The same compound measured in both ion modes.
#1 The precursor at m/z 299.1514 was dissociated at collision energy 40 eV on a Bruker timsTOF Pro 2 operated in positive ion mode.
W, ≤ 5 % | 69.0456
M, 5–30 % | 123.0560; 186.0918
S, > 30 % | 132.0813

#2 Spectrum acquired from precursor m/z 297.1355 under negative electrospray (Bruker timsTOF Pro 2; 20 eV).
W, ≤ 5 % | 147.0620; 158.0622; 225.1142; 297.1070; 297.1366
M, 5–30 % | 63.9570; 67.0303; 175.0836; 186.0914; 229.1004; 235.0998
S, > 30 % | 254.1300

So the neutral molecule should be 298.1441 from 299.1514 as [M+H]+, 298.1428 from 297.1355 as [M-H]-.
1. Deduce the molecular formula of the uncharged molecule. C16H18N4O2
2. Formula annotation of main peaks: from the [M+H]+ precursor, 186.0918 C12H12NO+; 132.0813 C9H10N+; 123.0560 C6H7N2O+
3. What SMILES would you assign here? NC(=O)C1c2ccccc2CCN1C(=O)CCn1cccn1
